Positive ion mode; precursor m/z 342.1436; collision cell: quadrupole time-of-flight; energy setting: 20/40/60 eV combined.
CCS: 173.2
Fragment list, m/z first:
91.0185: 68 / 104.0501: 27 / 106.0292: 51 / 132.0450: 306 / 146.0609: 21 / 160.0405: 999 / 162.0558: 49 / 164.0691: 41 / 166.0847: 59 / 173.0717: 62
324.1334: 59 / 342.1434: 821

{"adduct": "[M+H]+", "fragments": "324.1334 C16H17F3N3O+, 166.0847 C7H11F3N+, 164.0691 C7H9F3N+, 162.0558 C9H8NO2+, 160.0405 C9H6NO2+, 106.0292 C6H4NO+", "neutral_losses": "H2O (water) to 324.1334", "formula": "C16H18F3N3O2", "groups": "amide, tertiary amine, benzene ring, pyrrolidine, trifluoromethyl", "name": "2-methyl-N-{[1-(2,2,2-trifluoroethyl)pyrrolidin-3-yl]methyl}-1,3-benzoxazole-4-carboxamide", "smiles": "Cc1nc2c(C(=O)NCC3CCN(CC(F)(F)F)C3)cccc2o1"}
